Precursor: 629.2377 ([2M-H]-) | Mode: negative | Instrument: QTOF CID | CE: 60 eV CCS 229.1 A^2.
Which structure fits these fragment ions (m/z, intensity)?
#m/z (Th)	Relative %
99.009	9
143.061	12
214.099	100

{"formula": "C16H17N3O4", "fragments": "214.099 C12H12N3O-, 143.061 C9H7N2-, 99.009 C4H3O3-", "smiles": "c1ccc2nc(NC(=O)CCC(=O)O)cc(C(=O)NCC)c2c1"}
